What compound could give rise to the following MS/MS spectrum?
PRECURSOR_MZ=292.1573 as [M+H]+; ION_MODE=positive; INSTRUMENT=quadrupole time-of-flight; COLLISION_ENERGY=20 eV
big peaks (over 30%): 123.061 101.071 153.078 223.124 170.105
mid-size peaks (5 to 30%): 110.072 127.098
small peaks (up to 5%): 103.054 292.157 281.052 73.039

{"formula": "C14H18FN5O", "smiles": "CC(NC(=O)NCCCn1cncn1)c1ccc(F)cc1"}
